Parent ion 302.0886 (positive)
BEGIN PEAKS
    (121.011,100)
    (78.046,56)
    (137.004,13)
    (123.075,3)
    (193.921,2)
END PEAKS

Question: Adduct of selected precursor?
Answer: [M+H]+
Question: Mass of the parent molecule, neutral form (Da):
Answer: 301.0806
Question: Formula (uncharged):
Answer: C13H19NO3S2
Question: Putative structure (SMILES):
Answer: CC(C)CNC(=O)CSc1ccc(S(C)(=O)=O)cc1
Question: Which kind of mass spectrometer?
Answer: Bruker timsTOF Pro 2
Question: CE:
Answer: 60 eV
Question: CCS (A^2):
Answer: 235.2
